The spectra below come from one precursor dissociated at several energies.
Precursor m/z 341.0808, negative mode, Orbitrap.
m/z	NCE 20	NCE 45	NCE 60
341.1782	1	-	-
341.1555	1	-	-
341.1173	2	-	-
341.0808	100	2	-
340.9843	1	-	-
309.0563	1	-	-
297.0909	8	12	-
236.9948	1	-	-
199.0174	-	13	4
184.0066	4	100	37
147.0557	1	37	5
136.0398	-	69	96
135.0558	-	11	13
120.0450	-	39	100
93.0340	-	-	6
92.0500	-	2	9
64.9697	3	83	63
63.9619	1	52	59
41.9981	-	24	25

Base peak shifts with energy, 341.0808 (C14H17N2O6S-) first, then 120.0450 (C7H6NO-) at the top of the ramp.
Question: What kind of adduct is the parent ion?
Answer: [M-H]-
Question: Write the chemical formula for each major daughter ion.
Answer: 297.0909 C13H17N2O4S-, 199.0174 C7H7N2O3S-, 184.0066 C7H6NO3S-, 120.0450 C7H6NO-, 64.9697 HO2S-, 63.9619 O2S-, 41.9981 CNO-
Question: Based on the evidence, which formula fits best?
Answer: C14H18N2O6S
Question: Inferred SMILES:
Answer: COC1(C(=O)O)CCN(S(=O)(=O)c2ccc(C(N)=O)cc2)CC1
